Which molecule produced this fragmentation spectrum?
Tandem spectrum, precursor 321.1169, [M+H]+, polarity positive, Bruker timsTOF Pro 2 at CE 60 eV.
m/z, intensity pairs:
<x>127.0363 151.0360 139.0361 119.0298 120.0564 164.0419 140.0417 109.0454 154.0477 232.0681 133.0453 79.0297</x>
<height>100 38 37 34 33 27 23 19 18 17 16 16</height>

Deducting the [M+H]+ adduct from the precursor gives 321.1169 - 1.0073 = 320.1096 Da.
Elemental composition C15H14F2N4O2 (+3.6 ppm, RDBE 10), picked from 59 formulas within 10 ppm.
Diagnostic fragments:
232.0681 C12H8F2N3+, loss of C3H7NO2
164.0419 C10H6F2+, loss of C5H9N4O2
154.0477 C8H6F2N+, loss of C7H9N3O2
151.0360 C9H5F2+, loss of C6H10N4O2
139.0361 C8H5F2+, loss of C7H10N4O2
133.0453 C9H6F+, loss of C6H9FN4O2
127.0363 C7H5F2+, loss of C8H10N4O2
Assign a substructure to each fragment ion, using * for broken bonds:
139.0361 *CC(*)c1ccc(F)cc1F
127.0363 *C(*)c1ccc(F)cc1F
The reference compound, NC(=O)c1ccc(N2CCOC(c3ccc(F)cc3F)C2)nn1, has the formula C15H14F2N4O2.
